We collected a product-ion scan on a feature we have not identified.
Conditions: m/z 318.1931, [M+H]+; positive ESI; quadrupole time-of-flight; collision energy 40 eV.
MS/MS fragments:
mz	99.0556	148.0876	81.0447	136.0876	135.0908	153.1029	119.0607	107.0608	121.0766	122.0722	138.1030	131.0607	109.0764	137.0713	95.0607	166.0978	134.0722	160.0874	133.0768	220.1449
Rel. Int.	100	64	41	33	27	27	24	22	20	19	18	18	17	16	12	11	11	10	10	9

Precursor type [M+H]+; M(neutral) = 318.1931 - 1.0073 = 317.1858 Da.
We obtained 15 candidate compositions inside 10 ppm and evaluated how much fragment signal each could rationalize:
C13H24FN5O3 -1.6 ppm, 66%
C16H23N5O2 +2.0 ppm, 95%
C14H28N3O3P -3.2 ppm, 66%
C13H27N5O2S -8.6 ppm, 66%
C11H21F2N9 -9.4 ppm, 61%
Chosen: C16H23N5O2. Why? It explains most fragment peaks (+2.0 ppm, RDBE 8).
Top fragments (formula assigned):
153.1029 C8H13N2O+, loss of C8H11N3O
148.0876 C8H10N3+, loss of C8H14N2O2
136.0876 C7H10N3+, loss of C9H14N2O2
135.0908 C8H11N2+, loss of C8H13N3O2
121.0766 C7H9N2+, loss of C9H15N3O2
119.0607 C7H7N2+, loss of C9H17N3O2
107.0608 C6H7N2+, loss of C10H17N3O2
99.0556 C4H7N2O+, loss of C12H17N3O
81.0447 C4H5N2+, loss of C12H19N3O2
Substructure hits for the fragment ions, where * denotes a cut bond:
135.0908 *C(*)c1ccnn1CC1CC1
121.0766 *c1ccnn1CC1CC1
119.0607 *c1ccnn1CC1CC1
99.0556 *c1nnc(CC)o1
Record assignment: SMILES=c1(C2OCCC2NCc2nnc(CC)o2)ccnn1CC1CC1; formula=C16H23N5O2
